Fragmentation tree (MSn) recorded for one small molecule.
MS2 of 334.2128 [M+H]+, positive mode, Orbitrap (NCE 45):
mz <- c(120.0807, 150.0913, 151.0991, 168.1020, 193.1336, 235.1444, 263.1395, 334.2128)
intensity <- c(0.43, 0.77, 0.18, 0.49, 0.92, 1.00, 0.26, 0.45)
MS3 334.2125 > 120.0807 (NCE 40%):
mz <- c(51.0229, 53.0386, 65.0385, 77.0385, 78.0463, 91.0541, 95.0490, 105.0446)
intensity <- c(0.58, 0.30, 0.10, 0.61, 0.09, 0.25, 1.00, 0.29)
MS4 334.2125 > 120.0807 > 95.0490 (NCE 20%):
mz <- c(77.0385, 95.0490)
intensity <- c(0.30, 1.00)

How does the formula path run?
C18H28N3O3+ -(C10H18N2O3)-> C8H10N+
Question: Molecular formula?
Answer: C18H27N3O3
Question: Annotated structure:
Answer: COc1c(C)cnc(CN2CCOC(C(=O)N3CCCC3)C2)c1C
